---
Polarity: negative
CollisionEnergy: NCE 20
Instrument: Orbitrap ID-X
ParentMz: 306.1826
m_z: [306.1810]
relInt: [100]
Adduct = [M-H]-
Formula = C16H25N3O3
